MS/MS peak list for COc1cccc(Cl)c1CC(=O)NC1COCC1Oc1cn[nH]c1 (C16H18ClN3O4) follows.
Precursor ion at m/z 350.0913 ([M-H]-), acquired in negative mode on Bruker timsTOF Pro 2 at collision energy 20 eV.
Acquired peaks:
350.092:100(C16H17ClN3O4-)  194.057:92(C8H8N3O3-)  168.078:29(C7H10N3O2-)  166.990:16(C8H4ClO2-)  82.017:12  141.011:9(C7H6ClO-)  140.003:8  151.051:8(C7H7N2O2-)  155.027:7(C8H8ClO-)  182.094:6(C8H12N3O2-)  252.043:5(C12H11ClNO3-)  318.065:5(C15H13ClN3O3-)  139.051:4(C6H7N2O2-)  234.031:3  138.056:3(C7H8NO2-)  166.007:3(C8H5ClNO-)
CCS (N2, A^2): 174.9
